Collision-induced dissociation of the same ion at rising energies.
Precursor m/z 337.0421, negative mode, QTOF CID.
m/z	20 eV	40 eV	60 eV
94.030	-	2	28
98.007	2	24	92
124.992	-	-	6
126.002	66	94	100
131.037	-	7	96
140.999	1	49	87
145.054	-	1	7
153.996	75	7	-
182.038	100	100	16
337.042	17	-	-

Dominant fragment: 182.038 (C9H9ClNO-) at low energy, 126.002 (C5H4NOS-) at high energy.
{"adduct": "[M-H]-", "formula": "C15H15ClN2O3S", "smiles": "Cc1csc(=O)n1CC(=O)N1CC(C)Oc2c(Cl)cccc21"}
